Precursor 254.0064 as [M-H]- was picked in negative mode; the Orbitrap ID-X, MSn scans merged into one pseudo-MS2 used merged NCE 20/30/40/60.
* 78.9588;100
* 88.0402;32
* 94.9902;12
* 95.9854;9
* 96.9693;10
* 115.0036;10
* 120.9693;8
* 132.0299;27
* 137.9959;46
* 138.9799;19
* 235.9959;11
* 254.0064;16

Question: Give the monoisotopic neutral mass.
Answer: 255.0144
Question: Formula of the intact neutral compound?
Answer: C6H10NO8P
Question: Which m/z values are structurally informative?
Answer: 96.9693 = dihydrogen phosphate, 78.9588 = metaphosphate
Question: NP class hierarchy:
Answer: Amino acids and Peptides / Small peptides / Dipeptides
Question: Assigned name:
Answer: Sparfosic acid
Question: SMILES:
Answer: O=C(O)CC(NC(=O)CP(=O)(O)O)C(=O)O
Question: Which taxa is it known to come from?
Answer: Arabidopsis thaliana
